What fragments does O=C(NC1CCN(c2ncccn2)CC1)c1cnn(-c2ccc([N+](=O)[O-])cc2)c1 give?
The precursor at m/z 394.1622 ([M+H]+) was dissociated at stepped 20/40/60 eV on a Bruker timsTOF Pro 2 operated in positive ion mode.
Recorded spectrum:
high:
108.0559 [C5H6N3+]; 134.0718 [C7H8N3+]; 162.1033 [C9H12N3+]; 170.0482; 216.0411 [C10H6N3O3+]; 394.1629 [C19H20N7O3+]
mid:
79.0291 [C4H3N2+]
low:
81.0447 [C4H5N2+]; 96.0557 [C4H6N3+]; 115.0419; 131.0369; 160.0876 [C9H10N3+]
CCS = 203.4
